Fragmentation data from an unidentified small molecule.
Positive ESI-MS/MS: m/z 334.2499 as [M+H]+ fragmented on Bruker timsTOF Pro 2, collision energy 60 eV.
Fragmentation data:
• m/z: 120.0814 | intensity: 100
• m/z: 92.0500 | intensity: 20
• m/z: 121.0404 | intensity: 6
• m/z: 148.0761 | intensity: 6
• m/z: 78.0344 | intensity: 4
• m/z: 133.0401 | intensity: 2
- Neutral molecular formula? C19H31N3O2
- Substructure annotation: amide; alcohol; tertiary amine; pyridine; piperazine
- Which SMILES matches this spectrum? C1CN(C(=O)CCCc2ccccn2)CCN1CC(O)C(C)(C)C
